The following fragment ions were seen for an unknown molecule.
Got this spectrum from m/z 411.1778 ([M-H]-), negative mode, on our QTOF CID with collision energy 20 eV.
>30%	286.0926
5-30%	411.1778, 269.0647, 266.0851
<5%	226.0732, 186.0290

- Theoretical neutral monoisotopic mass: 412.1835
- Calculated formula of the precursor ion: C18H22F3N6O2-
- Product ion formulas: 286.0926 C11H11F3N5O-; 186.0290 C7H3F3N3-
- Annotation, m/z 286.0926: C11H11F3N5O-
- Determine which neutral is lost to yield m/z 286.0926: C7H11NO
- Composition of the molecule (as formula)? C18H23F3N6O2
- Unsaturation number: 9
- What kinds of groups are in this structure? amide; urea; pyridine; trifluoromethyl
- Output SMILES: O=C(CCNC(=O)NC1CCCCC1)NCc1nnc2ccc(C(F)(F)F)cn12
- Chemical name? 3-[(cyclohexylcarbamoyl)amino]-N-{[6-(trifluoromethyl)-[1,2,4]triazolo[4,3-a]pyridin-3-yl]methyl}propanamide
